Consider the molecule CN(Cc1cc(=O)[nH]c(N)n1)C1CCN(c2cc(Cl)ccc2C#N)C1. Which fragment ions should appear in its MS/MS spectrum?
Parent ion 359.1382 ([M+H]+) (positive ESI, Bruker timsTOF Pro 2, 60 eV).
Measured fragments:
big peaks (30-100%): m/z 135.9955,163.0064,169.0762,188.0269
mid-size peaks (5-30%): m/z 96.0454,100.0190,123.0563,138.0108,139.0625,143.0732,150.0108,153.0569,155.0622,164.0027,165.0217,166.0300,168.0689,179.0378,203.0372,205.0530
CCS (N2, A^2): 182.0
